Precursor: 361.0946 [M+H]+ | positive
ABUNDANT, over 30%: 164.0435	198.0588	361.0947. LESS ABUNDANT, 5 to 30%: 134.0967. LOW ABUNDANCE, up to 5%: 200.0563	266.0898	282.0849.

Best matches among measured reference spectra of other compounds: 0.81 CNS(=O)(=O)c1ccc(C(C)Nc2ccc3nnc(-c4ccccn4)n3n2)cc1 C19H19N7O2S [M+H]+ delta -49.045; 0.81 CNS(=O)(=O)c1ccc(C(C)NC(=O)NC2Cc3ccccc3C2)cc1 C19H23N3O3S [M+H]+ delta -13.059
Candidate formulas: C14H15F3N4O2S (+1.5 ppm), C12H22Cl2N2O6 (+5.1 ppm), C11H20O13 (-8.5 ppm); 128 CHNOPSFCl formulas within 10 ppm
From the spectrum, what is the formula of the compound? C14H15F3N4O2S
Annotate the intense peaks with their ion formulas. 266.0898 C13H11F3N3+, 198.0588 C9H12NO2S+, 164.0435 C5H5F3N3+
Connectivity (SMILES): CNS(=O)(=O)c1ccc(C(C)Nc2nccc(C(F)(F)F)n2)cc1
Which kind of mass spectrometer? Bruker timsTOF Pro 2
Which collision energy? 20 eV
CCS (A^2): 182.6
